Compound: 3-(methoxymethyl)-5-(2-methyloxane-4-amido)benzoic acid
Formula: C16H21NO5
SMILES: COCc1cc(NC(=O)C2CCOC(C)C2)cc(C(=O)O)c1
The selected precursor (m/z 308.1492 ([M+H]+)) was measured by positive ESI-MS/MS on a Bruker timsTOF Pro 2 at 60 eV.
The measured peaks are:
{77.0390, 100%},
{79.0547, 65%},
{81.0703, 16%},
{91.0545, 17%},
{93.0579, 27%},
{94.0650, 15%},
{97.0652, 37%},
{104.0501, 16%},
{105.0338, 18%},
{106.0657, 31%},
{115.0545, 18%},
{117.0576, 12%},
{121.0527, 13%},
{128.0624, 13%},
{130.0658, 29%},
{133.0289, 54%},
{143.0731, 21%},
{144.0807, 24%},
{156.0814, 15%},
{176.0337, 13%}
Collision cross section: 248.7
